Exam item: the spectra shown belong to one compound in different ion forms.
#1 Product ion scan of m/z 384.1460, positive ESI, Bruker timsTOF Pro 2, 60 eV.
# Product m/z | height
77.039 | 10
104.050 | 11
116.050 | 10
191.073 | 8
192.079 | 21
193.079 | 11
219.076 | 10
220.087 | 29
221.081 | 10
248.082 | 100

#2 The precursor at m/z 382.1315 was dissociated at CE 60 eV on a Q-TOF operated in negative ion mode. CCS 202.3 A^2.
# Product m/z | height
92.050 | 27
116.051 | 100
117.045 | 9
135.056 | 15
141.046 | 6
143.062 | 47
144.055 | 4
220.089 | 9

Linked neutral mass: 383.1387 from 384.1460 as [M+H]+; 383.1388 from 382.1315 as [M-H]-
Question: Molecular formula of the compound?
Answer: C22H17N5O2
Question: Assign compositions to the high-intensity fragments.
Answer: from the [M-H]- precursor, 220.089 C14H10N3-; 143.062 C9H7N2-; 135.056 C7H7N2O-; 117.045 C7H5N2-; 92.050 C6H6N-
Question: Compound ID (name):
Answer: N-(4-carbamoylphenyl)-1-phenyl-3-(pyridin-3-yl)-1H-pyrazole-4-carboxamide
Question: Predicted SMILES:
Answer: NC(=O)c1ccc(NC(=O)c2cn(-c3ccccc3)nc2-c2cccnc2)cc1
